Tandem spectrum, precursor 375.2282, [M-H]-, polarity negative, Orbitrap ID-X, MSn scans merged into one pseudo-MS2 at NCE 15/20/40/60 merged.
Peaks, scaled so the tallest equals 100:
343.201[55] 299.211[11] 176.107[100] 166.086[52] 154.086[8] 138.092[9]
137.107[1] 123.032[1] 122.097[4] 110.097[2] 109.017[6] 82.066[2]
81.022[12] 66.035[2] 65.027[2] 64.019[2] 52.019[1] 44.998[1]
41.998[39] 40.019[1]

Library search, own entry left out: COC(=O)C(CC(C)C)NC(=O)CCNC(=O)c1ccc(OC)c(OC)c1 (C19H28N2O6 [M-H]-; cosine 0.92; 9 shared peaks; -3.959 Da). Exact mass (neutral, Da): 376.2362. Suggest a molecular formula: C21H32N2O4. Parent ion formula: C21H31N2O4-. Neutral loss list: CH4O (methanol) to 343.201. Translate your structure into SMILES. C(C)(C)CC(NC(=O)CCNC(=O)c1ccc(C(C)(C)C)cc1)C(=O)OC.
